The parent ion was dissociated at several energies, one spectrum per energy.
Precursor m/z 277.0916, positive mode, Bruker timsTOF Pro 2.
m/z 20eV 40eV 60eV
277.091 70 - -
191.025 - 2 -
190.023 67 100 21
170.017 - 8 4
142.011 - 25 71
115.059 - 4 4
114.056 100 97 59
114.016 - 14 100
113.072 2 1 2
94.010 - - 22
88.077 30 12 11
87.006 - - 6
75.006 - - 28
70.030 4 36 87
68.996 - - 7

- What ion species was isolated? [M+H]+
- What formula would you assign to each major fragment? 190.023 C6H3F3N3O+; 114.056 C5H8NO2+; 88.077 C4H10NO+; 70.030 C3H4NO+
- Which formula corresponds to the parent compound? C10H11F3N4O2
- Any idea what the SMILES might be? c1(NC(=O)N2CCOCC2)ccc(C(F)(F)F)nn1
- What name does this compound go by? N-[6-(trifluoromethyl)pyridazin-3-yl]morpholine-4-carboxamide
